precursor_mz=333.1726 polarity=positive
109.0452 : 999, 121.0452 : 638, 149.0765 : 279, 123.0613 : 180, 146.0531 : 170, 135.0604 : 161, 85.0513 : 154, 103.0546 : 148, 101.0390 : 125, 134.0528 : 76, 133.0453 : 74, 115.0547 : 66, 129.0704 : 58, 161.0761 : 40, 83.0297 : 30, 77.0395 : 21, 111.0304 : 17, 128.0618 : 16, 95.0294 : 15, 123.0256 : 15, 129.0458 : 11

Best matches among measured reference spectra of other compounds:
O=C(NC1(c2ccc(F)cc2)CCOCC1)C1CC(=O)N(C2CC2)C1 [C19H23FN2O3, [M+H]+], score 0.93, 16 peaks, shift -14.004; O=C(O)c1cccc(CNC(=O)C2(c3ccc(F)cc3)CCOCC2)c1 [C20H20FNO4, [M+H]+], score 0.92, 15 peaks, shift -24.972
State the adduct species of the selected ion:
[M+H]+
Neutral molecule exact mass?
332.1649
Which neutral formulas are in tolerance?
C17H21FN4O2 (+1.4 ppm), C9H25FN6O4S (+3.4 ppm), C10H18F2N10O (+6.1 ppm), C10H26FN4O5P (+8.5 ppm), C17H26F2O2S (+9.5 ppm); 40 CHNOPSFCl formulas within 10 ppm
What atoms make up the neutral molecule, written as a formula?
C17H21FN4O2
What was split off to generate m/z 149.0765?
C7H12N4O2
Identify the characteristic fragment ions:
109.0452 = fluorobenzyl
What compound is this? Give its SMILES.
CC(C)n1ncnc1NC(=O)C1(c2ccc(F)cc2)CCOCC1
MS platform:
Bruker timsTOF Pro 2
Collision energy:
60 eV
Collision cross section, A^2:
175.7
